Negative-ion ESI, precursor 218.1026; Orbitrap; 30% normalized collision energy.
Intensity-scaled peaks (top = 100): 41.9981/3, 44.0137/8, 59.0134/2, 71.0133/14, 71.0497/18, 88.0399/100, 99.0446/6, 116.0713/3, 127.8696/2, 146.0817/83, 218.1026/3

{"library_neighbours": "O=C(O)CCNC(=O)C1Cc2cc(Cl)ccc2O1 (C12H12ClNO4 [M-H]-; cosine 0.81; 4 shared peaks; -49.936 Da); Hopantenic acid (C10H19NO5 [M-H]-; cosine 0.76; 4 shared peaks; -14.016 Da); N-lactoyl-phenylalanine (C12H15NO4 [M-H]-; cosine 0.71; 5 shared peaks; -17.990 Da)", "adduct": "[M-H]-", "formula": "C9H17NO5", "precursor_ion": "C9H16NO5-", "fragments": "146.0817 C6H12NO3-, 88.0399 C3H6NO2-, 71.0497 C4H7O-", "diagnostic_ions": "59.0134 = acetate or sugar cross-ring ion, 41.9981 = cyanate", "name": "pantothenic acid", "smiles": "CC(C)(CO)C(O)C(=O)NCCC(=O)O"}
